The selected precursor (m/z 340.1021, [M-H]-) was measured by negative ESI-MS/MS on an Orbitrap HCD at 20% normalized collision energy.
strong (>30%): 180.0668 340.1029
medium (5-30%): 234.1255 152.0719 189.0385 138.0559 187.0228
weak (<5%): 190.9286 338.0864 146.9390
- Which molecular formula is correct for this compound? C19H19NO3S
- Proposed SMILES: Cc1cc(C(=O)NCC(O)c2ccc(-c3ccsc3)cc2)c(C)o1
